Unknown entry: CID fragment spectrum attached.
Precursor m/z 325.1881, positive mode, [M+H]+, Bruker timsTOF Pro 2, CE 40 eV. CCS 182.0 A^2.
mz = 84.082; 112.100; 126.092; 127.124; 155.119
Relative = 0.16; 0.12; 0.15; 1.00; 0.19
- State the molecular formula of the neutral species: C15H24N4O4
- Give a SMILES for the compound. COC1(c2nnc(CN3CCN(C)C(=O)C3(C)C)o2)CCOC1
